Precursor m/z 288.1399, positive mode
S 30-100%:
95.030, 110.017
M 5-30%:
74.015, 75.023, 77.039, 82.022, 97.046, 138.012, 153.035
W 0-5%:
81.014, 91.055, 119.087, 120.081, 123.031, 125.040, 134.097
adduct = [M+H]+
neutral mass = 287.1322
formula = C17H18FNO2
fragments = 153.035 C8H6FO2+; 110.017 C6H3FO+; 95.030 C6H4F+
rdbe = 9
name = 5-fluoro-2-methoxy-N-(2,4,6-trimethylphenyl)benzamide
smiles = COc1ccc(F)cc1C(=O)Nc1c(C)cc(C)cc1C
instrument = Bruker timsTOF Pro 2
collision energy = 60 eV
ccs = 165.7
